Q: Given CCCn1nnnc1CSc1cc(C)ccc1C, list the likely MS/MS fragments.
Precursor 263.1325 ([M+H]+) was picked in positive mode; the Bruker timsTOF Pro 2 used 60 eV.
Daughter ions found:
strong (>30%): 77.039 [C6H5+] 79.055 91.055 [C7H7+] 103.055 [C8H7+] 105.070 [C8H9+] 135.026 [C8H7S+]
medium (5-30%): 85.052 [C2H5N4+] 107.086 [C8H11+] 115.054 117.070 136.034 [C8H8S+] 162.037
Collision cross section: 157.4
